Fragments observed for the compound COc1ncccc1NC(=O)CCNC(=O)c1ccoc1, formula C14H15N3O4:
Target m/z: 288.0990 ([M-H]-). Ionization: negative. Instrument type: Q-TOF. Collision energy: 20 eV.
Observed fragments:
Intense, above 30% of base peak: [288.099 [C14H14N3O4-],177.067 [C9H9N2O2-],123.056 [C6H7N2O-],110.025 [C5H4NO2-]]
Moderate, 5-30%: [145.041 [C8H5N2O-],108.033 [C5H4N2O-]]
Faint, below 5%: [165.066 [C8H9N2O2-],162.042 [C8H6N2O2-]]
